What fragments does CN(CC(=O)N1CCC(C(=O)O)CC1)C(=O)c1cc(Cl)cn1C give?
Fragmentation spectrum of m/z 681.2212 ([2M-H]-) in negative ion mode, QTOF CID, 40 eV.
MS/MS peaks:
Tall (over 30%) at m/z 340.1071 [C15H19ClN3O4-].
Medium (5 to 30%) at m/z 128.0714 [C6H10NO2-].
CCS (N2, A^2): 255.9
